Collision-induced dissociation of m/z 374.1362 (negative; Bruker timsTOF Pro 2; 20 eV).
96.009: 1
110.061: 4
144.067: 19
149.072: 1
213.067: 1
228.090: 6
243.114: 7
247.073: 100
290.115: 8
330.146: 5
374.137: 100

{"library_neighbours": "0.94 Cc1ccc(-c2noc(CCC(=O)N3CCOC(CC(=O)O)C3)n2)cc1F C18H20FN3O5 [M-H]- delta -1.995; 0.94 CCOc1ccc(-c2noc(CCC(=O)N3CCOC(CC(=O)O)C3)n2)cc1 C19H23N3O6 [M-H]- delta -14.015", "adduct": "[M-H]-", "neutral_mass": "375.1430", "candidate_formulas": "C14H17F4N7O (+1.1 ppm), C18H21N3O6 (+1.2 ppm), C11H18F5N7O2 (-2.0 ppm), C14H20F3N7S (-4.9 ppm), C13H25ClF3N5S (-9.7 ppm); 96 CHNOPSFCl formulas within 10 ppm", "formula": "C18H21N3O6", "neutral_losses": "CO2 (carbon dioxide) to 330.146", "groups": "carboxylic acid; amide; methoxy; benzene ring; morpholine", "name": "2-(4-{3-[3-(4-methoxyphenyl)-1,2,4-oxadiazol-5-yl]propanoyl}morpholin-2-yl)acetic acid", "smiles": "COc1ccc(-c2noc(CCC(=O)N3CCOC(CC(=O)O)C3)n2)cc1"}
